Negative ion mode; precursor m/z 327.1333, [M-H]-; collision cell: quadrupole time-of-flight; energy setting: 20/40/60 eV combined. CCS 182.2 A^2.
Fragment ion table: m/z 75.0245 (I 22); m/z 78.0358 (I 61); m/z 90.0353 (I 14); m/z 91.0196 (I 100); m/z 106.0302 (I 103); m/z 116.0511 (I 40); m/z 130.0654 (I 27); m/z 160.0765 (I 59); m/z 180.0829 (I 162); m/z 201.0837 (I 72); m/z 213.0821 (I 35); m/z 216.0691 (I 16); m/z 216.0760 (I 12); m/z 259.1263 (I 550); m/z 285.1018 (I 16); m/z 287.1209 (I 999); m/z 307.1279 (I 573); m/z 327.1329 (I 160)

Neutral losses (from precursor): FH (hydrogen fluoride) to 307.1279. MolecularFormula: C16H19F3N2O2. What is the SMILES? O=C(NCC1CC(F)(F)C1)c1ccc(N2CCOCC2)c(F)c1.
